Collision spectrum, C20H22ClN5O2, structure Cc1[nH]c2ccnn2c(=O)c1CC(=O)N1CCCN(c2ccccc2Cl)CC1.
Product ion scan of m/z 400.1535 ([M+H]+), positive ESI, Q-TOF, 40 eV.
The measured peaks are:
134.061 [3]
154.042 [4]
162.067 [100]
168.059 [4]
183.069 [5]
190.062 [9]
211.100 [25]
Ion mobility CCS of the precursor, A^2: 185.4
